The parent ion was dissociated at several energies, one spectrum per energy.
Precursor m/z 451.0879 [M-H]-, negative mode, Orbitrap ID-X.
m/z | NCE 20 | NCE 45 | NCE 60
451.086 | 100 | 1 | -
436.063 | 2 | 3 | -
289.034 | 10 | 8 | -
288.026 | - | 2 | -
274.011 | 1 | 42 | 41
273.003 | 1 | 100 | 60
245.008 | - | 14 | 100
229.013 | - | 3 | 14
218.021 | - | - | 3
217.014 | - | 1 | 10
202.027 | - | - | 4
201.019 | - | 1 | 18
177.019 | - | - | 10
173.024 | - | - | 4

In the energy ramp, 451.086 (C20H19O12-) starts as the base peak and 245.008 (C12H5O6-) ends as it.
{"formula": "C20H20O12", "class": "1-benzopyrans", "smiles": "COc1c(OC2OC(CO)C(O)C(O)C2O)cc(O)c2c(=O)c3c(O)ccc(O)c3oc12"}
